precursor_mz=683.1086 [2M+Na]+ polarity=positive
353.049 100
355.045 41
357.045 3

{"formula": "C17H15ClN2OS", "instrument": "Bruker timsTOF Pro 2", "collision_energy": "20 eV", "ccs": "255.7"}
